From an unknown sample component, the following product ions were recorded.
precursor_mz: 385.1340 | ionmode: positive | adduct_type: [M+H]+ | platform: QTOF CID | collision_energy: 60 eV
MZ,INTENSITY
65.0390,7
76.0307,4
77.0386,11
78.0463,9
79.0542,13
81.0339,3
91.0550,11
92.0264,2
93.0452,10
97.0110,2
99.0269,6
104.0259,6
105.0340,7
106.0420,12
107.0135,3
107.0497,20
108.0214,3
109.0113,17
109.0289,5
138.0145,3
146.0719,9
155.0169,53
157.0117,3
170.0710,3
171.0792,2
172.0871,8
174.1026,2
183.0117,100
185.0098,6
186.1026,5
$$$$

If [M+H]+ is correct, the neutral compound is 385.1340 - 1.0073 = 384.1267 Da.
Formula: C19H20N4O3S, +2.9 ppm, RDBE 12 (one of 133 candidates at 10 ppm).
Main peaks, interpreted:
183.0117 C8H7O3S+, loss of C11H14N4
172.0871 C10H10N3+, loss of C9H11NO3S
155.0169 C7H7O2S+, loss of C12H14N4O
146.0719 C8H8N3+, loss of C11H13NO3S
109.0113 C6H5S+, loss of C13H16N4O3
107.0497 C7H7O+, loss of C12H14N4O2S
79.0542 C6H7+, loss of C13H14N4O3S
78.0463 C6H6+, loss of C13H15N4O3S
77.0386 C6H5+, loss of C13H16N4O3S; phenyl
Annotated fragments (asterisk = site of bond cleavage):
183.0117 *C(=O)c1cccc(S(C)(=O)=O)c1
155.0169 *c1cccc(S(C)(=O)=O)c1
107.0497 *C(=O)c1cccc(*)c1
79.0542 *c1cccc(*)c1
Final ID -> C1C(c2nnc3ccccn23)CCCN1C(=O)c1cccc(S(C)(=O)=O)c1 | C19H20N4O3S
